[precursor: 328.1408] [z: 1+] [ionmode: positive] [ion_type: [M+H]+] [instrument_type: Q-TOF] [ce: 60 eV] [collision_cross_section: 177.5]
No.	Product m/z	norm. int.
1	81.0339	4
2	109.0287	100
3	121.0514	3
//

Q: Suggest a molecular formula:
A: C16H17N5O3
Q: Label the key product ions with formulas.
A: 109.0287 C6H5O2+, 81.0339 C5H5O+
Q: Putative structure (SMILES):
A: COC1CC(c2nnc3cnccn23)N(C(=O)c2occc2C)C1
